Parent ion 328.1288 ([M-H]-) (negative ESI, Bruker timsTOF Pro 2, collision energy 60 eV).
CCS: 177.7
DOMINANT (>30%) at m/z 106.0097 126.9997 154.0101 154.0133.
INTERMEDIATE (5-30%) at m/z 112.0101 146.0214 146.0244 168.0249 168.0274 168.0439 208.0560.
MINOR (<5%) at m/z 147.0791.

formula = C15H18F3N3O2
smiles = c1c(F)c(F)cc(NC(=O)C2CCN(C(=O)N(C)C)CC2)c1F
